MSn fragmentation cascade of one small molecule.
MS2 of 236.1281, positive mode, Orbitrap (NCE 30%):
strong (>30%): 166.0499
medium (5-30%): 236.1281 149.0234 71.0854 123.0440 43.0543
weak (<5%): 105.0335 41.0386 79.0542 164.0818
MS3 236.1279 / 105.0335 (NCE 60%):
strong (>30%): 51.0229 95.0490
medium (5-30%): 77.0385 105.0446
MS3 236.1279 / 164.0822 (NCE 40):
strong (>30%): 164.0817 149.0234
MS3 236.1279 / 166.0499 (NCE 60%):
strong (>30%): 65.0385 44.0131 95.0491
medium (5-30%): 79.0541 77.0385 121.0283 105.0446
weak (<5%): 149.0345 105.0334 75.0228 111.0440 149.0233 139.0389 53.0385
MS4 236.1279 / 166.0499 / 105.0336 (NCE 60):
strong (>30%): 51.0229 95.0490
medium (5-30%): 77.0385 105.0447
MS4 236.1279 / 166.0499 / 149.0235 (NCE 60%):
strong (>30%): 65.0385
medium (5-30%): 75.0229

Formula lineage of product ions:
C13H18NO3+, minus C6H13NO2 gives C7H5O+
C13H18NO3+, minus C5H10 gives C8H8NO3+, minus CH3NO2 gives C7H5O+
C13H18NO3+, minus C5H10 gives C8H8NO3+, minus H3N gives C8H5O3+
Ion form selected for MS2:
[M+H]+
Chemical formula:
C13H17NO3
Proposed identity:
4-[(2,2-dimethylpropyl)carbamoyl]benzoic acid
Structure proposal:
CC(C)(C)CNC(=O)c1ccc(C(=O)O)cc1
